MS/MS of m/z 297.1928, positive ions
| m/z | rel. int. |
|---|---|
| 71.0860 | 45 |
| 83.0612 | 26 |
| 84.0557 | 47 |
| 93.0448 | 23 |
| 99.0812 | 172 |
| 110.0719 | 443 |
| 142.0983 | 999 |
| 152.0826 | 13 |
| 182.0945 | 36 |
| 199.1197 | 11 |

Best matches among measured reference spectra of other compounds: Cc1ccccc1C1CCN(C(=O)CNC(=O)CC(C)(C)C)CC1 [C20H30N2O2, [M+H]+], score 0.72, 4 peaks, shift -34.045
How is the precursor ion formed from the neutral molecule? [M+H]+
Which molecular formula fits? C14H24N4O3
Label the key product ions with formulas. 142.0983 C6H12N3O+; 110.0719 C5H8N3+; 99.0812 C6H11O+; 84.0557 C3H6N3+; 71.0860 C5H11+
Which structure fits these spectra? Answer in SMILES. COCCn1ccc(NC(=O)CNC(=O)CC(C)(C)C)n1
Which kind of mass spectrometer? Bruker timsTOF Pro 2
Collision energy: 40 eV
CCS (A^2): 174.0
